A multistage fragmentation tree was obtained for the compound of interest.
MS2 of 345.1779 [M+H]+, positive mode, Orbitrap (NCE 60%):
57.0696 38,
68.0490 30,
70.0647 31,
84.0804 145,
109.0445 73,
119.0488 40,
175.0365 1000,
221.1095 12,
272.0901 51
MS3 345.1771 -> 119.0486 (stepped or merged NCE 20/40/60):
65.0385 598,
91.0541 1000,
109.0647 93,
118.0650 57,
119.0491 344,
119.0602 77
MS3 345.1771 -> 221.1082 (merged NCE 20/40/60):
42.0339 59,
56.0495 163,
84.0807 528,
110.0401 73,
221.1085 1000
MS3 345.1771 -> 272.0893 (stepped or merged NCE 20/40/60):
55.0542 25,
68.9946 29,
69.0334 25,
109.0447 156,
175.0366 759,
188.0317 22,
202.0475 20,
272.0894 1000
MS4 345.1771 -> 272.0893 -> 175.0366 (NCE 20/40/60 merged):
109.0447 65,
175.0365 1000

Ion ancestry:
C17H24F3N2O2+ -(C9H17F3N2O)-> C8H7O+
C17H24F3N2O2+ -(C4H11N)-> C13H13F3NO2+ -(C5H7NO)-> C8H6F3O+
Molecular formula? C17H23F3N2O2
Give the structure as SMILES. CC(C)(C)NC(=O)C1CCN(Cc2ccc(OC(F)(F)F)cc2)C1
Proper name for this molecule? N-tert-butyl-1-{[4-(trifluoromethoxy)phenyl]methyl}pyrrolidine-3-carboxamide
